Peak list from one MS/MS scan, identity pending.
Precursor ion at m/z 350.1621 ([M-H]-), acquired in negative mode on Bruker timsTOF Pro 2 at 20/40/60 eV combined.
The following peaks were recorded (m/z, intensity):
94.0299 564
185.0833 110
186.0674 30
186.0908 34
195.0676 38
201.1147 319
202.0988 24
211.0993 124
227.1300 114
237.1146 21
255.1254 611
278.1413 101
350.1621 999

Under [M-H]-, neutral M equals 350.1621 + 1.0073 = 351.1694 Da.
The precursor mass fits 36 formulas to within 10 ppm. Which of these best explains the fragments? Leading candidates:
C19H21N5O2 -0.4 ppm, 100%
C18H25NO6 +3.4 ppm, 100%
C17H26N3O3P -5.1 ppm, 100%
C18H26ClN3O2 -5.6 ppm, 100%
Although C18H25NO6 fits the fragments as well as C19H21N5O2 does, the formula is C19H21N5O2 (-0.4 ppm, RDBE 12).
Assigned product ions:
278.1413 C16H16N5-, loss of C3H4O2
255.1254 C14H15N4O-, loss of C5H5NO
227.1300 C13H15N4-, loss of C6H5NO2
211.0993 C12H11N4-, loss of C7H9NO2
201.1147 C11H13N4-, loss of C8H7NO2
195.0676 C11H7N4-, loss of C8H13NO2
185.0833 C10H9N4-, loss of C9H11NO2
94.0299 C5H4NO-, loss of C14H16N4O
These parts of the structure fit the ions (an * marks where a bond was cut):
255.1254 *C(C)C(=O)Nc1ccccc1-c1nc(C(C)C)n[nH]1
201.1147 *Nc1ccccc1-c1nc(C(C)C)n[nH]1
94.0299 *Oc1cccnc1
Identity: N-{2-[3-(propan-2-yl)-1H-1,2,4-triazol-5-yl]phenyl}-2-(pyridin-3-yloxy)propanamide, C19H21N5O2, structure CC(Oc1cccnc1)C(=O)Nc1ccccc1-c1nc(C(C)C)n[nH]1.
